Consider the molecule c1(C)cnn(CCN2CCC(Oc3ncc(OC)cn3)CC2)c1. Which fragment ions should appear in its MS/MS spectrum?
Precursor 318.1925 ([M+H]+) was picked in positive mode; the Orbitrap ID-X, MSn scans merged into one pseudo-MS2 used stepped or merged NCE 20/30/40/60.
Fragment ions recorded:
mz = 42.0338, 53.0385, 54.0338, 55.0542, 56.0494, 67.0541, 68.0494, 69.0572, 79.0541, 81.0698, 82.0650, 110.0963, 127.0501, 192.1493, 236.1394, 318.1922
Height = 0.032, 0.042, 0.041, 0.257, 0.248, 0.027, 0.050, 0.041, 0.082, 0.245, 0.108, 1.000, 0.023, 0.844, 0.073, 0.100
annotation = C2H4N+, C4H5+, C3H4N+, C4H7+, C3H6N+, C5H7+, C4H6N+, C4H7N+, C6H7+, C6H9+, C5H8N+, C7H12N+, C5H7N2O2+, C11H18N3+, C12H18N3O2+, C16H24N5O2+
